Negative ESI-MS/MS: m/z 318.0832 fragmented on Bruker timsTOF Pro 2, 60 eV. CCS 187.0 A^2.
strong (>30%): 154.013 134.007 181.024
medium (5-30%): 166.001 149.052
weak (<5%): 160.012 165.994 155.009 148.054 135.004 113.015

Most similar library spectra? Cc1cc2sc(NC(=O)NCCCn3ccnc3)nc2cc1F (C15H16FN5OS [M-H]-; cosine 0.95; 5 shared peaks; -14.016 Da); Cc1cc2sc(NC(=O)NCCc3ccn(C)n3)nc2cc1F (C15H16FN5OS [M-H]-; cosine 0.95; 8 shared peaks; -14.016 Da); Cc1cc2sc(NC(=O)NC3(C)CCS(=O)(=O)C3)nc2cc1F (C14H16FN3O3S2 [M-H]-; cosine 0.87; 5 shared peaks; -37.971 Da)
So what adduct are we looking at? [M-H]-
Formula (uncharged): C14H14FN5OS
What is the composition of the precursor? C14H13FN5OS-
Q: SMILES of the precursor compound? Cc1cc2sc(NC(=O)NCc3ccnn3C)nc2cc1F
